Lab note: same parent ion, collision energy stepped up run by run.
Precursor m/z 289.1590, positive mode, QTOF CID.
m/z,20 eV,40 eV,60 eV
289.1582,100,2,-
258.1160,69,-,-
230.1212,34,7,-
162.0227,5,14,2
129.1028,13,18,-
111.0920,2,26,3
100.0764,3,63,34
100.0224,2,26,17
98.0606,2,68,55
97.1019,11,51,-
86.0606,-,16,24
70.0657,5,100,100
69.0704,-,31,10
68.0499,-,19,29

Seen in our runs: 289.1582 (C13H25N2O3S+) tops the low-energy scan, 70.0657 (C4H8N+) tops the high-energy scan.
ADDUCT	[M+H]+
FORMULA	C13H24N2O3S
NAME	1-(2-cyclopentylethanesulfonyl)-N-methylpyrrolidine-3-carboxamide
SMILES	CNC(=O)C1CCN(S(=O)(=O)CCC2CCCC2)C1
